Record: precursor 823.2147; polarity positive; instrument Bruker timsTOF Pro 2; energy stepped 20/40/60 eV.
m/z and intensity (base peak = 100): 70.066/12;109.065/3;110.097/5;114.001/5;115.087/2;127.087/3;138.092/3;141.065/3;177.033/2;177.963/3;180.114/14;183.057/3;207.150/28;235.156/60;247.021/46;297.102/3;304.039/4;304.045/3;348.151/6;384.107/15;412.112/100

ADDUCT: [2M+H]+
NEUTRAL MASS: 411.1035
FORMULA: C16H21N5O4S2
PRECURSOR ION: C32H43N10O8S4+
SMILES: C#CCCC1(CCNC(=O)C2CCCN2S(=O)(=O)c2sc(=O)[nH]c2C)N=N1
